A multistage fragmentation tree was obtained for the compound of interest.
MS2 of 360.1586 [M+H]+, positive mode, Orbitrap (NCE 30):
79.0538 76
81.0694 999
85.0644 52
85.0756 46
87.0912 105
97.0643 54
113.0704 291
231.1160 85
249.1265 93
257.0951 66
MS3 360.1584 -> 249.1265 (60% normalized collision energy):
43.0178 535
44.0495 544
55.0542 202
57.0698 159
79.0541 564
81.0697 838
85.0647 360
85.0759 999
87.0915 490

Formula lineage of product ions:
C15H26N3O5S+ -(C5H5NO2)-> C10H21N2O3S+
1. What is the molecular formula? C15H25N3O5S
2. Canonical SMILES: O=C(NC1CC1)C(=O)N1CCN(S(=O)(=O)CC2CCCCO2)CC1
